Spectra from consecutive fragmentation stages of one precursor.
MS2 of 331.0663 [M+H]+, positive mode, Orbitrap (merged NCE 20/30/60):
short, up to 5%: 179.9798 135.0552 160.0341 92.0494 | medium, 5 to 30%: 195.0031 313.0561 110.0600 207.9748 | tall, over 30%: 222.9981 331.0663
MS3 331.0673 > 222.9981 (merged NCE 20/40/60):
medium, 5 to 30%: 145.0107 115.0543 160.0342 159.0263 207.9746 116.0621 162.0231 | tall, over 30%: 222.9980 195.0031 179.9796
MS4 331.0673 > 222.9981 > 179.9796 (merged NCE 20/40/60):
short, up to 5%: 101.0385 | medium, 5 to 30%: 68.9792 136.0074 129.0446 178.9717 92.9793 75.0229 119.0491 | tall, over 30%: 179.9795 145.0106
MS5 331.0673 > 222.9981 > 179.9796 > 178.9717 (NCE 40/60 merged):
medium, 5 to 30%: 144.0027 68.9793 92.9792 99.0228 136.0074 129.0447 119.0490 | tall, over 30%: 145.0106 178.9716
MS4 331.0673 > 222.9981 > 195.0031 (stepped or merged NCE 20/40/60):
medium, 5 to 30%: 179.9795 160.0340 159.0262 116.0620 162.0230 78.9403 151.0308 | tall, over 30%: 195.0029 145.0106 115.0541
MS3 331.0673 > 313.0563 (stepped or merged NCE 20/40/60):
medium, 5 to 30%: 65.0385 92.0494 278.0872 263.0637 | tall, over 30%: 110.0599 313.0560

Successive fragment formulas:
C17H16ClN2OS+ -(C6H8N2)-> C11H8ClOS+ -(C2H3O)-> C9H5ClS+ -(H)-> C9H4ClS+
C17H16ClN2OS+ -(C6H8N2)-> C11H8ClOS+ -(CO)-> C10H8ClS+
C17H16ClN2OS+ -(H2O)-> C17H14ClN2S+
Question: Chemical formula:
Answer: C17H15ClN2OS
Question: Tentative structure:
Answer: CCc1ccc2c(Cl)c(C(=O)NCc3ccccn3)sc2c1
